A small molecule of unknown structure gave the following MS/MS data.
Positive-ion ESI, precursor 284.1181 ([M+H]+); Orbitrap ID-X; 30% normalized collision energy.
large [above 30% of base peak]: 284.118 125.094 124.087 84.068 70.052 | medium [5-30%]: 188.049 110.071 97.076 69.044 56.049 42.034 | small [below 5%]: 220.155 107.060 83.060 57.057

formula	C11H17N5O2S
smiles	CCc1nn(C)cc1NS(=O)(=O)c1c(C)cnn1C
name	N-(3-ethyl-1-methyl-1H-pyrazol-4-yl)-1,4-dimethyl-1H-pyrazole-5-sulfonamide
